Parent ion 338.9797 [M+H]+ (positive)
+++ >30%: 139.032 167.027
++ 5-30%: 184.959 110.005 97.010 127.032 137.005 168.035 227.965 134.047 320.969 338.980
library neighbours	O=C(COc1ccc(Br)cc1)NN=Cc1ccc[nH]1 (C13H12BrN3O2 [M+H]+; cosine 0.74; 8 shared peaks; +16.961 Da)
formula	C13H11BrN2O2S
fragments	184.959 C7H6BrO+, 167.027 C7H7N2OS+, 139.032 C6H7N2S+
smiles	O=C(COc1cccc(Br)c1)NN=Cc1cccs1
instrument	Orbitrap ID-X
collision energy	30% (normalized)
